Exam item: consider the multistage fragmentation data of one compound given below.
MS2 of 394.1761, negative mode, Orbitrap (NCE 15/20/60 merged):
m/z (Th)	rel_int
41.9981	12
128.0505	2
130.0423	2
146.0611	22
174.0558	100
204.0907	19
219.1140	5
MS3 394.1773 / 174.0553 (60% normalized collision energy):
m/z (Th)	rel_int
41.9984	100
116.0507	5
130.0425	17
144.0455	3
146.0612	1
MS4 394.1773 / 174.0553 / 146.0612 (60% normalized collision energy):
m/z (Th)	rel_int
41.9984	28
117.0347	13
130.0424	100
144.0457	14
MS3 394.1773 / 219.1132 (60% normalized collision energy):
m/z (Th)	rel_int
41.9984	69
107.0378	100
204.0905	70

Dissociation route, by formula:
C22H24N3O4-, minus C12H16N2O2 gives C10H8NO2-, minus CO gives C9H8NO-
C22H24N3O4-, minus C10H9NO2 gives C12H15N2O2-
Anyone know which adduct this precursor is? [M-H]-
Top-ranked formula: C22H25N3O4
Candidate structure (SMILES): COc1ccc(C(=O)N2CCCC2)cc1NC(=O)NC1c2ccccc2CC1O
